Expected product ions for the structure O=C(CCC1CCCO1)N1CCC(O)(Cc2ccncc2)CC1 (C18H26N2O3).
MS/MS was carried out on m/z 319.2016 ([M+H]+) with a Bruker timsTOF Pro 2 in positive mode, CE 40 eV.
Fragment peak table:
(79.054, 9) C6H7+, (81.070, 20) C6H9+, (85.029, 24) C4H5O2+, (85.065, 2) C5H9O+, (93.058, 4) C6H7N+, (94.066, 92) C6H8N+, (100.076, 3) C5H10NO+, (106.066, 3) C7H8N+, (109.065, 14) C7H9O+, (127.076, 44) C7H11O2+, (130.065, 3) C9H8N+, (132.081, 7) C9H10N+, (144.081, 4) C10H10N+, (146.097, 60) C10H12N+, (158.097, 10) C11H12N+, (175.124, 100) C11H15N2+, (193.135, 4) C11H17N2O+, (301.192, 3) C18H25N2O2+, (319.202, 3) C18H27N2O3+
CCS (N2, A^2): 181.1
